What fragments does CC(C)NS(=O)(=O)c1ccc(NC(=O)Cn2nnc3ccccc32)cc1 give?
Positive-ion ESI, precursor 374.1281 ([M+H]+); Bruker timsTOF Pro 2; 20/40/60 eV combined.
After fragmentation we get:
346.122 999
133.053 935
104.050 902 C7H6N+
105.058 711 C7H7N+
134.060 699 C8H8NO+
120.045 602 C7H6NO+
318.128 587
195.092 548
132.046 531 C8H6NO+
315.055 523 C14H11N4O3S+
185.038 500
374.129 446 C17H20N5O3S+
CCS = 178.6
